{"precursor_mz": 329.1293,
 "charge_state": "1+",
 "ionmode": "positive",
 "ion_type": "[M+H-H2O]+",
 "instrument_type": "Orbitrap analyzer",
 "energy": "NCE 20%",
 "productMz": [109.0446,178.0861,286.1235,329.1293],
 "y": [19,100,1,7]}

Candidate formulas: C11H27N2O6PS (-0.5 ppm), C18H19FN2O4 (-0.9 ppm), C13H28ClFN2OS2 (+3.0 ppm), C13H22N4O5S (+4.3 ppm), C17H22F3O2P (+4.7 ppm); 41 CHNOPSFCl formulas within 5 ppm
What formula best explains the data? C18H19FN2O4
Identify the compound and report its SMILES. N(CC(C)(O)c1ccc2c(c1)OCO2)C(=O)NCc1ccc(F)cc1
